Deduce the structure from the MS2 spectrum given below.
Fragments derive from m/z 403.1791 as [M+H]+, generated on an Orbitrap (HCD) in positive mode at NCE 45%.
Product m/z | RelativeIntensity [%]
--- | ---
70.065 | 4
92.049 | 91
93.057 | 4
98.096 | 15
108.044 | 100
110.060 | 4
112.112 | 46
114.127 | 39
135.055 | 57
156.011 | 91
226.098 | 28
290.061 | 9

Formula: C20H26N4O3S
Groups: sulfonamide, urea, benzene ring, pyridine, piperidine
Smiles: CC1CC(C)CN(S(=O)(=O)c2ccc(NC(=O)NCc3cccnc3)cc2)C1
